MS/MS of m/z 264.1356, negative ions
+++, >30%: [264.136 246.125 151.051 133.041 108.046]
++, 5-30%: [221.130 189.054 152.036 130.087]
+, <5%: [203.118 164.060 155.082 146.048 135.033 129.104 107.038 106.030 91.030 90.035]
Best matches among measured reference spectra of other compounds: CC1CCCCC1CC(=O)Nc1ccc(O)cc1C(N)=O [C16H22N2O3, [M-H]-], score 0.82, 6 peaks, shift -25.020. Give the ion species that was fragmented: [M-H]-. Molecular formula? C13H19N3O3. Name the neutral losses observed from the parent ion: H2O (water) to 246.125. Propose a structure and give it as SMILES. CCCCN(CC(N)=O)C(=O)c1ccc(C)[nH]c1=O. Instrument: Bruker timsTOF Pro 2. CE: 20/40/60 eV combined. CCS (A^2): 162.0.
